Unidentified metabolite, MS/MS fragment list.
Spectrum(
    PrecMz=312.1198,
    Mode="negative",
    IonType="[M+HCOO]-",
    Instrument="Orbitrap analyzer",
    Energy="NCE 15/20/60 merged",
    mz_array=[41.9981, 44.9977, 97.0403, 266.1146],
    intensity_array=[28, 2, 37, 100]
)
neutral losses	CH2O2 (formic acid from the adduct) to 266.1146
formula	C12H17N3O4
smiles	Cc1cc(NC(=O)NCC2CC3COCC3O2)on1
